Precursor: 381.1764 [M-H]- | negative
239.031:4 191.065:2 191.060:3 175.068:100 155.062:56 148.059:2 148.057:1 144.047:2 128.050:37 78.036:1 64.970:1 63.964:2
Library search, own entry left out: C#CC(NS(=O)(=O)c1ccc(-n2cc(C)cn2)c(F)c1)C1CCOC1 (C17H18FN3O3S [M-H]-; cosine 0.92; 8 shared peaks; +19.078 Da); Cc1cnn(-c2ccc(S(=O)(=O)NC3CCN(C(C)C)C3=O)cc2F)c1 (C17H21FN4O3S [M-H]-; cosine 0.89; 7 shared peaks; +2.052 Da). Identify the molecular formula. C18H27FN4O2S. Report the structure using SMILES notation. Cc1cnn(-c2ccc(S(=O)(=O)NCCN(C(C)C)C(C)C)cc2F)c1. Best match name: N-{2-[bis(propan-2-yl)amino]ethyl}-3-fluoro-4-(4-methyl-1H-pyrazol-1-yl)benzene-1-sulfonamide. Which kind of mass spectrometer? Bruker timsTOF Pro 2. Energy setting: 60 eV. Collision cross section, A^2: 200.0.
